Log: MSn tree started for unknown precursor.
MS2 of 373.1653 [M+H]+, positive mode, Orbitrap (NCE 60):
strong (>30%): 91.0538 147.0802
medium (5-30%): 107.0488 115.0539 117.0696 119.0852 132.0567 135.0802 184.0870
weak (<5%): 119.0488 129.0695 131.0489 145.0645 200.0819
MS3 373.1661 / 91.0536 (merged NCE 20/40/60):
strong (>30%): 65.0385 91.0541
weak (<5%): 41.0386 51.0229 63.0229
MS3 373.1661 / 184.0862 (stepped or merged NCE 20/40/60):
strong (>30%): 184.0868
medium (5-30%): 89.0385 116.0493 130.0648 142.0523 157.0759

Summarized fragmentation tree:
C22H21N4O2+, minus C15H14N4O2 gives C7H7+
Which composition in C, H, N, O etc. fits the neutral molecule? C22H20N4O2
Compound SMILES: COc1ccc(C2(c3nc(-c4cccc(-c5ccnn5C)c4)no3)CC2)cc1
